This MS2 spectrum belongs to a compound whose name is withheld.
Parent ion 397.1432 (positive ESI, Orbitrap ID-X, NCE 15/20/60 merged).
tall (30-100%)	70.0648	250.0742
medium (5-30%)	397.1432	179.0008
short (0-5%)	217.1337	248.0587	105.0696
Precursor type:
[M+H]+
Q: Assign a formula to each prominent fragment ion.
250.0742 C12H13ClN3O+; 179.0008 C8H4ClN2O+; 70.0648 C4H8N+
If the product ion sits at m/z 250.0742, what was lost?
C9H9NO
What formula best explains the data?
C21H21ClN4O2
Ring/double-bond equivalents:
13
List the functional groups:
urea; benzene ring; pyrrolidine; aryl chloride
Report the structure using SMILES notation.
O=C(NCCc1ccccc1)N1CCCC1c1nc(-c2cccc(Cl)c2)no1
